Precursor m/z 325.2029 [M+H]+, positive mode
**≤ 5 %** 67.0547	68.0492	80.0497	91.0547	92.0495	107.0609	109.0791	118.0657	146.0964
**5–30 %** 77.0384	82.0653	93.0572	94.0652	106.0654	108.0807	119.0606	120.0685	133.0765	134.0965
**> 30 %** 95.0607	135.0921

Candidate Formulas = C19H24N4O (+1.9 ppm), C17H29N2O2P (-3.2 ppm), C18H28O5 (+6.0 ppm), C14H30FN2O3P (-6.7 ppm); 24 CHNOPSFCl formulas within 10 ppm
Formula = C19H24N4O
Diagnostic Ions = 77.0384 = phenyl
Smiles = CC1Cc2ccccc2N1C(=O)CN1CCCC1c1cnn(C)c1
Instrument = Bruker timsTOF Pro 2
Collision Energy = 60 eV
Ccs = 178.8
